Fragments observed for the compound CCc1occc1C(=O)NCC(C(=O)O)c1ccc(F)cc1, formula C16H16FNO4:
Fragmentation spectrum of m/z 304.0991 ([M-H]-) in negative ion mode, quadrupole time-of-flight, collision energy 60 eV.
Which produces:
```text
95.0504[100],
80.0264[59],
123.0310[24],
109.0152[6],
138.0552[5],
93.0333[5],
96.0465[4],
94.0464[3]
```
